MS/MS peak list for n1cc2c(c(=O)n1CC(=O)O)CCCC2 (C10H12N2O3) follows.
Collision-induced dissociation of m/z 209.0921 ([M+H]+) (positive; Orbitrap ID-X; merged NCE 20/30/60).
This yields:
- 0-5%: 80.0492 / 94.0649 / 95.0489 / 107.0728 / 118.0650 / 120.0443 [C7H6NO+]
- 5-30%: 79.0539 / 91.0540 / 106.0649 / 134.0600 [C8H8NO+] / 135.0679 [C8H9NO+] / 135.0916 [C8H11N2+] / 181.0972 [C9H13N2O2+] / 191.0815 [C10H11N2O2+] / 209.0921 [C10H13N2O3+]
- 30-100%: 163.0865 [C9H11N2O+]
